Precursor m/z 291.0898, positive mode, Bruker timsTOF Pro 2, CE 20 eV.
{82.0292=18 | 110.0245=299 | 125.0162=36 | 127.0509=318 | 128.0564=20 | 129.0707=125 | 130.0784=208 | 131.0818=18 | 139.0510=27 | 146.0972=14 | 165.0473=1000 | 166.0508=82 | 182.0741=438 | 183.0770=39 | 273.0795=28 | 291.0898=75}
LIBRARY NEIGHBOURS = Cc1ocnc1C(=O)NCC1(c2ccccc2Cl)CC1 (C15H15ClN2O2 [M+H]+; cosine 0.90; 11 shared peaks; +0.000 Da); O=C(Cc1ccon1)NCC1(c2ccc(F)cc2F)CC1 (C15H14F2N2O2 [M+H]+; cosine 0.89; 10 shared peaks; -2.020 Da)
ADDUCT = [M+H]+
NEUTRAL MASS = 290.0822
CANDIDATE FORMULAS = C6H17ClFN6O2P (+0.7 ppm), C15H15ClN2O2 (+1.1 ppm), C13H14N4O2S (-4.2 ppm); 52 CHNOPSFCl formulas within 10 ppm
FORMULA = C15H15ClN2O2
DIAGNOSTIC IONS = 125.0162 = chlorobenzyl
GROUPS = amide; benzene ring; aryl chloride
SMILES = O=C(Cc1ccon1)NCC1(c2ccccc2Cl)CC1
